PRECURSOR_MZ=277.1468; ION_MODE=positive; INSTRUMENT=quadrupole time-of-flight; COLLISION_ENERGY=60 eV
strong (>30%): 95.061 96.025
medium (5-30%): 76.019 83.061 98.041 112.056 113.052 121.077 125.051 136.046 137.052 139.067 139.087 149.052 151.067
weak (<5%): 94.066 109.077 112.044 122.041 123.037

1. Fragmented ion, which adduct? [M+H]+
2. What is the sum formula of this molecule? C14H17FN4O
3. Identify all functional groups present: aniline nitrogen; pyridine; morpholine; pyrazole; aryl fluoride
4. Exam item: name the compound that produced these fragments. 4-(5-fluoropyridin-2-yl)-2-[(4-methyl-1H-pyrazol-1-yl)methyl]morpholine
5. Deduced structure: Cc1cnn(CC2CN(c3ccc(F)cn3)CCO2)c1
